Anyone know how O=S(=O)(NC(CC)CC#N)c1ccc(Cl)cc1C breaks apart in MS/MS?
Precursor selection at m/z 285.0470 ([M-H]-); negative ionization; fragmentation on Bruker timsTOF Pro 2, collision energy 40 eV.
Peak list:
s 30-100%: 125.016 170.967 188.978 203.989 244.020
m 5-30%: 140.026 141.011 187.970
CCS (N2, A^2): 159.2
